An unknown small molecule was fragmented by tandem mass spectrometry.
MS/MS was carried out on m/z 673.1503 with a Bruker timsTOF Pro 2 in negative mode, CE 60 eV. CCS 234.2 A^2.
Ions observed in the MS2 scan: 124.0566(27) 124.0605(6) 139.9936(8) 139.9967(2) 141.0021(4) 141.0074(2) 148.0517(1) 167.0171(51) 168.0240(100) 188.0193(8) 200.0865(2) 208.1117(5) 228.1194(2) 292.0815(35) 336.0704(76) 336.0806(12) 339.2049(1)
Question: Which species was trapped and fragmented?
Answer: [2M-H]-
Question: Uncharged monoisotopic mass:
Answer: 337.0784
Question: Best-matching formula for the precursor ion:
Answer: C32H31F2N2O8S2-
Question: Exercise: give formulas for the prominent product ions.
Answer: 292.0815 C15H15FNO2S-; 167.0171 C8H7O2S-; 124.0566 C7H7FN-
Question: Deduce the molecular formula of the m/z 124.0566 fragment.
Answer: C7H7FN-
Question: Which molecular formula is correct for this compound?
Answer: C16H16FNO4S
Question: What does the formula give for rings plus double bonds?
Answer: 9
Question: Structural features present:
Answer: carboxylic acid, aniline nitrogen, sulfonamide, benzene ring, aryl fluoride
Question: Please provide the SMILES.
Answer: Cc1ccc(F)c(NS(=O)(=O)c2ccc(CCC(=O)O)cc2)c1
Question: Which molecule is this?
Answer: 3-{4-[(2-fluoro-5-methylphenyl)sulfamoyl]phenyl}propanoic acid
